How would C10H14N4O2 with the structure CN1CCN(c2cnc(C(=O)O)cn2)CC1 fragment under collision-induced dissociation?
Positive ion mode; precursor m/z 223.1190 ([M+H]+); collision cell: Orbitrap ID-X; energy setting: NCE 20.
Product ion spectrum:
58.0651 / 9, 97.0760 / 7, 122.0712 / 32, 166.0611 / 60, 179.1292 / 100, 223.1191 / 75
